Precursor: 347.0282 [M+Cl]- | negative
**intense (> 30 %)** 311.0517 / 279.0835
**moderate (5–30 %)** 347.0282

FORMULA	C12H17BrN4O
NEUTRAL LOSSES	ClH (hydrogen chloride) to 311.0517
GROUPS	amide; primary amine; pyrazole; aryl bromide
SMILES	NC1CC2CC(C(=O)NCc3[nH]ncc3Br)CC12
INSTRUMENT	Orbitrap ID-X
COLLISION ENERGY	20% (normalized)
